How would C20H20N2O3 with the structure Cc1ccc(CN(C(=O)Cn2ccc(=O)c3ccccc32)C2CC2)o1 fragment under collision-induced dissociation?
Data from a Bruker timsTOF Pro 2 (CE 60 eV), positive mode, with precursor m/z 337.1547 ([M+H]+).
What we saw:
(159.0685, 100)
(130.0657, 86)
(95.0493, 68)
(146.0606, 59)
(158.0610, 32)
(131.0496, 10)
(186.0556, 10)
(145.0529, 8)
(77.0386, 8)
(117.0577, 7)
(107.0497, 7)
(104.0497, 6)
(104.0617, 5)
(103.0547, 5)
(91.0543, 4)
(89.0388, 3)
